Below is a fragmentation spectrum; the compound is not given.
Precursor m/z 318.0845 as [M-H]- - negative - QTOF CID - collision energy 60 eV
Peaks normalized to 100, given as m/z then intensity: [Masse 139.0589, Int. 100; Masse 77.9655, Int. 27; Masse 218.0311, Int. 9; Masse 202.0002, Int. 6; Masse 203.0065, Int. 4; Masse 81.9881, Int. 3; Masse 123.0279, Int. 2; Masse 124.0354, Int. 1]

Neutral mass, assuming [M-H]-: 318.0845 + 1.0073 = 319.0918 Da.
Against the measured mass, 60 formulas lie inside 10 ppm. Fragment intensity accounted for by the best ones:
C12H19FN3O2PS -0.6 ppm, 98%
C11H15F2N5O2S +1.0 ppm, 98%
C13H21NO4S2 +1.8 ppm, 100%
C9H20F2N3O3PS -4.2 ppm, 90%
C10H19F2NO6S +5.2 ppm, 99%
C13H21NO4S2 explains the most fragment signal, so it is taken as the formula (+1.8 ppm, 4 rings plus double bonds).
What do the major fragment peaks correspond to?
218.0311 C8H12NO2S2-, loss of C5H8O2
203.0065 C7H9NO2S2-, loss of C6H11O2
202.0002 C7H8NO2S2-, loss of C6H12O2
139.0589 C8H11S-, loss of C5H9NO4S
77.9655 NO2S-, loss of C13H20O2S
Substructure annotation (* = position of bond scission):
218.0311 *NS(=O)(=O)c1ccc(C(C)(C)C)s1
139.0589 *c1ccc(C(C)(C)C)s1
77.9655 *NS(*)(=O)=O
Thus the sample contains 5-tert-butyl-N-{[3-(hydroxymethyl)oxetan-3-yl]methyl}thiophene-2-sulfonamide (C13H21NO4S2), drawn as CC(C)(C)c1ccc(S(=O)(=O)NCC2(CO)COC2)s1.
